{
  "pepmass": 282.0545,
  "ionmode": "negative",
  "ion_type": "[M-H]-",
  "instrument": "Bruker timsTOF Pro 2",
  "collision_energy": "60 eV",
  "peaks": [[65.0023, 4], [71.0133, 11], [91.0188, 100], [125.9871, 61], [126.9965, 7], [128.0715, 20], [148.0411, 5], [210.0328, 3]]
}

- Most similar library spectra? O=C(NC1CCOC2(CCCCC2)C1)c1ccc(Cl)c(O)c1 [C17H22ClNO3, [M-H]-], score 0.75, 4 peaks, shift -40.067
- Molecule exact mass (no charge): 283.0611
- what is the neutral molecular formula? C13H14ClNO4
- Assigned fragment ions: 128.0715 C6H10NO2-; 126.9965 C6H4ClO-; 125.9871 C6H3ClO-; 91.0188 C6H3O-; 71.0133 C3H3O2-
- SMILES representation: CN(C(=O)c1ccc(O)c(Cl)c1)C1CC(C(=O)O)C1
- Annotated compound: (1s,3s)-3-(N-methyl-3-chloro-4-hydroxybenzamido)cyclobutane-1-carboxylic acid
